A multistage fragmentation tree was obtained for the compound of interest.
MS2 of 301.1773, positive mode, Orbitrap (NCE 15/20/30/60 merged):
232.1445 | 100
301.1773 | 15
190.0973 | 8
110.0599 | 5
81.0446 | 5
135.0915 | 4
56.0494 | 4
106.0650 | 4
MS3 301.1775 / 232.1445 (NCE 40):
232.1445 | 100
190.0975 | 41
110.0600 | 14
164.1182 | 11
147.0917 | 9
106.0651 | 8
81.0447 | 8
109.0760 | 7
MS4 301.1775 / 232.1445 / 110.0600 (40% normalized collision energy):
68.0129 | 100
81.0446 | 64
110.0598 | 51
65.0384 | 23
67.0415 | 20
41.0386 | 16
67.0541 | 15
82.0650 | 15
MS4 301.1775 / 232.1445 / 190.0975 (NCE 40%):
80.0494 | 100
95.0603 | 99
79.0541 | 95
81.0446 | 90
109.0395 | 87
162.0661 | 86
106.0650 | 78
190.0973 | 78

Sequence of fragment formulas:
C15H21N6O+, minus C2H3N3 gives C13H18N3O+, minus C7H10N2 gives C6H8NO+
C15H21N6O+, minus C2H3N3 gives C13H18N3O+, minus C3H6 gives C10H12N3O+
ADDUCT: [M+H]+
FORMULA: C15H20N6O
SMILES: O=C(CCCn1cncn1)N1CCn2nc(C3CC3)cc2C1
